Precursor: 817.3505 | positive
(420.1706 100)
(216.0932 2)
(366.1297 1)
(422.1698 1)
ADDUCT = [2M+Na]+
FORMULA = C22H24FN3O3
SMILES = C1CC1COc1cc(OC)ccc1C(=O)NCCc1nc2c(F)cccc2n1C
INSTRUMENT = Bruker timsTOF Pro 2
COLLISION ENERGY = 20/40/60 eV combined
CCS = 282.9
